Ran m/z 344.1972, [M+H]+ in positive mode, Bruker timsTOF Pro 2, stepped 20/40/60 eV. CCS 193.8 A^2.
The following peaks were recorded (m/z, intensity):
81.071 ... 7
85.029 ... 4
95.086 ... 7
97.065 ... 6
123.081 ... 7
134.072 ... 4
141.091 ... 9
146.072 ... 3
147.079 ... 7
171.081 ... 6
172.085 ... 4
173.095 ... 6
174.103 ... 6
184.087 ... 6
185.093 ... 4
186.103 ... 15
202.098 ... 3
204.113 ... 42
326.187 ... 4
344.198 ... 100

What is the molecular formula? C19H25N3O3. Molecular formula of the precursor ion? C19H26N3O3+. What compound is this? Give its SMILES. O=C(CCC1CCCCO1)Nc1ccc2[nH]c(C3CCCO3)nc2c1.
